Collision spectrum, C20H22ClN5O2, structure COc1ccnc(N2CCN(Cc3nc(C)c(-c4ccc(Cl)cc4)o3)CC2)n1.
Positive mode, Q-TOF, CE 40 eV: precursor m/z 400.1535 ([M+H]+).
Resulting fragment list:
Dominant (>30%): 137.0160. Intermediate (5-30%): 152.0829 178.0983 206.0378 207.1252. Minor (<5%): 102.0471 126.0670.
